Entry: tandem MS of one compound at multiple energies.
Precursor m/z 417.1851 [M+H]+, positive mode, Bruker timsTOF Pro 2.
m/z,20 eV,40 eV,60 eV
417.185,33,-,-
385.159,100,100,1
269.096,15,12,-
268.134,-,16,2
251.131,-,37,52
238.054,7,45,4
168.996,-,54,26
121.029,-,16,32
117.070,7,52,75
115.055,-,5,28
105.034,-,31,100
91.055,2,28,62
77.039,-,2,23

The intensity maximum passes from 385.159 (C21H25N2O3S+) at low energy to 105.034 (C7H5O+) at high energy.
1. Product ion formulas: 385.159 C21H25N2O3S+, 268.134 C17H18NO2+, 238.054 C11H12NO3S+, 168.996 C7H5O3S+, 117.070 C9H9+, 115.055 C9H7+, 105.034 C7H5O+, 91.055 C7H7+
2. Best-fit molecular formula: C22H28N2O4S
3. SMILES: C1CCCN1S(=O)(=O)c1cccc(C(=O)N(C)C(COC)Cc2ccccc2)c1
